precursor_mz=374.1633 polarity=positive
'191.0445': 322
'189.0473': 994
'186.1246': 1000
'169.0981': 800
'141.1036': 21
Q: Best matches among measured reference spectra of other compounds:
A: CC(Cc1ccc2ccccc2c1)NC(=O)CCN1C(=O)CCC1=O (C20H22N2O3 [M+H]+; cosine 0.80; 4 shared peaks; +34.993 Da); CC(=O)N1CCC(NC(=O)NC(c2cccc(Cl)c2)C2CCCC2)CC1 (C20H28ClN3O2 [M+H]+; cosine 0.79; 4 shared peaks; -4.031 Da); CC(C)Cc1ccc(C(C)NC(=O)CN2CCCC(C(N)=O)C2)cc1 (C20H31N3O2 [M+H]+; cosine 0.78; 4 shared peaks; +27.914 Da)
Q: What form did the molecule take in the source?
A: [M+H]+
Q: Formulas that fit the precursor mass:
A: C20H24ClN3O2 (+0.9 ppm), C18H20FN5O3 (+2.7 ppm), C13H20F5N5O2 (+6.2 ppm), C13H29ClFN5S2 (+6.2 ppm), C16H19F4N5O (+9.2 ppm); 73 CHNOPSFCl formulas within 10 ppm
Q: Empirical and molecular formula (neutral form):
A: C20H24ClN3O2
Q: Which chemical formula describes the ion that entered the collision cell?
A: C20H25ClN3O2+
Q: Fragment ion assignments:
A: 189.0473 C12H10Cl+; 186.1246 C8H16N3O2+; 169.0981 C8H13N2O2+
Q: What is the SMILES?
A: CNC(=O)C1CCCN(C(=O)NC(C)c2ccc(Cl)c3ccccc23)C1
Q: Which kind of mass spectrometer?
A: Bruker timsTOF Pro 2
Q: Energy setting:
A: 20 eV
Q: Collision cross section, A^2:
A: 190.5
